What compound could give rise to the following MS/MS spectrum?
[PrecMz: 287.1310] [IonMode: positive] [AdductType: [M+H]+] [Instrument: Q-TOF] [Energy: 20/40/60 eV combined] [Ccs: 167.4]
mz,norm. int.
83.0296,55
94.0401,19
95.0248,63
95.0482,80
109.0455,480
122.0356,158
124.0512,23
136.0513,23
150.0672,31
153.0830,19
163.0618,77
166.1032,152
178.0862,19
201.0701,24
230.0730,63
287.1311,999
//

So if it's [M+H]+, the molecule itself is 287.1310 - 1.0073 = 286.1237 Da.
Taking C15H15FN4O from the 31 candidates at 10 ppm (+2.6 ppm error, RDBE 10).
Breaking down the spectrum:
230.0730 C12H9FN3O+, loss of C3H7N
166.1032 C10H13FN+, loss of C5H3N3O
163.0618 C7H7N4O+, loss of C8H9F
122.0356 C5H4N3O+, loss of C10H12FN
109.0455 C7H6F+, loss of C8H10N4O; fluorobenzyl
Explained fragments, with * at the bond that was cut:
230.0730 *c1ncncc1C(=O)N(*)Cc1cccc(F)c1
166.1032 *N(Cc1cccc(F)c1)C1CC1
122.0356 *C(=O)c1cncnc1N
109.0455 *Cc1cccc(F)c1
Final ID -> C(c1cccc(F)c1)N(C(=O)c1cncnc1N)C1CC1 | C15H15FN4O
